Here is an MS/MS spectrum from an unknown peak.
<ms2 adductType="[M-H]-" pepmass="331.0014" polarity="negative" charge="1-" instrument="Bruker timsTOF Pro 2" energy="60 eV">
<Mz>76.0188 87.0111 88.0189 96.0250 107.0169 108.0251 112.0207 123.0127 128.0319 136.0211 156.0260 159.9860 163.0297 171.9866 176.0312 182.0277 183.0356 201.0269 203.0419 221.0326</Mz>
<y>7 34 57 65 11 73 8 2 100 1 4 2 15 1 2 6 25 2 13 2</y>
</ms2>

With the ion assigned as [M-H]-, the free molecule has mass 331.0014 + 1.0073 = 332.0087.
Of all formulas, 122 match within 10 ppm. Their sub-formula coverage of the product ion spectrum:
C9H8F4N2O5S -1.0 ppm, 100%
C9H9ClN6O4S -2.3 ppm, 100%
C12H7F3N2O4S +2.5 ppm, 100%
Fragment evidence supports C12H7F3N2O4S and C9H8F4N2O5S equally; accepted formula C12H7F3N2O4S at +2.5 ppm with RDBE 9.
Proposed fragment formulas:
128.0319 C6H4F2N-, loss of C6H2FNO4S
108.0251 C6H3FN-, loss of C6H3F2NO4S
96.0250 C5H3FN-, loss of C7H3F2NO4S
76.0188 C5H2N-, loss of C7H4F3NO4S
Which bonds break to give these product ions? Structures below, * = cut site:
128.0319 *Nc1cc(*)c(F)cc1F
96.0250 *c1cncc(F)c1
76.0188 *c1cncc(*)c1
Structure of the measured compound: 2,4-difluoro-5-(5-fluoropyridine-3-sulfonamido)benzoic acid, C12H7F3N2O4S, S(=O)(=O)(Nc1cc(C(=O)O)c(F)cc1F)c1cncc(F)c1.
